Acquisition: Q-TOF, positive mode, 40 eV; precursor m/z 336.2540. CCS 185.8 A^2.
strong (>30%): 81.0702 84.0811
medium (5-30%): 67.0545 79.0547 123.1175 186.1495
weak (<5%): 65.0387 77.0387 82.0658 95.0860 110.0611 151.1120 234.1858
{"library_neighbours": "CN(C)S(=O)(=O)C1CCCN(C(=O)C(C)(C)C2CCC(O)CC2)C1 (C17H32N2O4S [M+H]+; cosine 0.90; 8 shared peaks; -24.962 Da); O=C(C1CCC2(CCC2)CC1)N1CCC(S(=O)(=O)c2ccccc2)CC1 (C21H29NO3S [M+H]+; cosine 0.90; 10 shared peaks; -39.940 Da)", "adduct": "[M+H]+", "candidate_formulas": "C13H33N7OS (0.0 ppm), C20H33NO3 (+2.0 ppm), C18H35F2NS (+2.7 ppm), C13H30FN7O2 (+6.6 ppm), C15H31F2N5O (-8.8 ppm); 11 CHNOPSFCl formulas within 10 ppm", "formula": "C20H33NO3", "fragments": "186.1495 C10H20NO2+; 123.1175 C9H15+; 84.0811 C5H10N+; 81.0702 C6H9+; 67.0545 C5H7+", "diagnostic_ions": "84.0811 = tetrahydropyridinium (piperidine type)", "groups": "amide; piperidine", "smiles": "O=C(C1CCC2(CCC2)CC1)N1CCC(OCC2CCOC2)CC1"}
